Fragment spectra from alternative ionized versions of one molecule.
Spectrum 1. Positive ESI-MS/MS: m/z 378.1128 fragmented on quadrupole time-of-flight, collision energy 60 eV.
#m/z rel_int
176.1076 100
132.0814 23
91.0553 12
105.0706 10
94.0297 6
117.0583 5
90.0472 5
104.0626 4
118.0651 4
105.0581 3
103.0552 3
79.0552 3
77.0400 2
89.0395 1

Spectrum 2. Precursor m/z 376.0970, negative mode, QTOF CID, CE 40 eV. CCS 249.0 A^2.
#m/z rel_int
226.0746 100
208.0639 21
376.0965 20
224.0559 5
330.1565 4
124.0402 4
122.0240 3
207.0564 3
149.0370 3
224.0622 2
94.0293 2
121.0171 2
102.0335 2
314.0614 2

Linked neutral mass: 377.1055 from 378.1128 as [M+H]+; 377.1043 from 376.0970 as [M-H]-
FORMULA	C17H19N3O5S
FRAGMENTS	from the [M+H]+ precursor, 118.0651 C8H8N+, 117.0583 C8H7N+, 94.0297 C5H4NO+, 91.0553 C7H7+, 90.0472 C7H6+
SMILES	O=C(NCc1ccc(S(=O)(=O)N2CCOCC2)cc1)c1ncccc1O
NAME	3-hydroxy-N-{[4-(morpholine-4-sulfonyl)phenyl]methyl}pyridine-2-carboxamide
